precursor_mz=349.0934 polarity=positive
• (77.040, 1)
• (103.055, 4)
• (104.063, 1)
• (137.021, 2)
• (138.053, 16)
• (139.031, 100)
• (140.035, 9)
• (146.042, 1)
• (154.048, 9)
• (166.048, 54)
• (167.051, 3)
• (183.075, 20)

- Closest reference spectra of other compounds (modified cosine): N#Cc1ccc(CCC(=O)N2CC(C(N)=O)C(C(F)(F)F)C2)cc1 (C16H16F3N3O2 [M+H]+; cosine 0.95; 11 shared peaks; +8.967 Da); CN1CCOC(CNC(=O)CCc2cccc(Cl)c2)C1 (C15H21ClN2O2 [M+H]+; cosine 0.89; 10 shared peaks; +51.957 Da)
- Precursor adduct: [M+H]+
- Formula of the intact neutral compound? C15H16ClF3N2O2
- Which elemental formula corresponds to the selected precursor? C15H17ClF3N2O2+
- SMILES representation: C1(C(N)=O)CN(C(=O)Cc2cccc(C)c2Cl)CC1C(F)(F)F
- Title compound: (3S,4S)-1-[2-(2-chloro-3-methylphenyl)acetyl]-4-(trifluoromethyl)pyrrolidine-3-carboxamide
- Instrument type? Bruker timsTOF Pro 2
- Which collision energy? 40 eV
- CCS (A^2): 171.1
